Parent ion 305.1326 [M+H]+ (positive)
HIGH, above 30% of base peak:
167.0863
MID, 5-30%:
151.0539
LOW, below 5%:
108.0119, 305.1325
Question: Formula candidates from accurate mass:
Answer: C16H17F5 (+0.9 ppm), C16H20N2O2S (+2.5 ppm), C14H22FO4P (+4.4 ppm), C10H23Cl2FN4O (+6.7 ppm); 42 CHNOPSFCl formulas within 10 ppm
Question: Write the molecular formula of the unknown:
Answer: C16H20N2O2S
Question: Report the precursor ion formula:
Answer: C16H21N2O2S+
Question: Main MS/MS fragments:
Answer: 167.0863 C13H11+, 151.0539 C12H7+
Question: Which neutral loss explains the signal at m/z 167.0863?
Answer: C3H10N2O2S
Question: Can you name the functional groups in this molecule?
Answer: sulfonamide; benzene ring
Question: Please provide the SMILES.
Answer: CN(C)S(=O)(=O)N(C)Cc1cccc(-c2ccccc2)c1
Question: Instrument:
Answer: Bruker timsTOF Pro 2
Question: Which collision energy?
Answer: 20 eV
Question: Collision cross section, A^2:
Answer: 165.8
